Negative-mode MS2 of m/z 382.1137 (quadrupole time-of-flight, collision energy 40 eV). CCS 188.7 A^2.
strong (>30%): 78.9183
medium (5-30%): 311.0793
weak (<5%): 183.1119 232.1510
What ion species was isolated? [M-H]-
Determine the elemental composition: C17H26BrN3O2
Note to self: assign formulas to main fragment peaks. 311.0793 C14H20BrN2O-; 78.9183 Br-
What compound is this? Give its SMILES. CCCCC(NC(=O)NCC)C(=O)NC(C)c1cccc(Br)c1
